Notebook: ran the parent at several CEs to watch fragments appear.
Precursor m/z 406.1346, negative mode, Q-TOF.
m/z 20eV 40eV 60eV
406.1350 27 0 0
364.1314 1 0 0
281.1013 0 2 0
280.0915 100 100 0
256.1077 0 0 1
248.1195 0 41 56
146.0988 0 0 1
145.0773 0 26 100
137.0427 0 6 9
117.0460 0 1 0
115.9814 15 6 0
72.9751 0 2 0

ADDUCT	[M-H]-
FORMULA	C21H21N5O2S
SMILES	c1cccc(-c2nnc(SCC(=O)N3CCNC3=O)n2-c2ccc(C)c(C)c2)c1
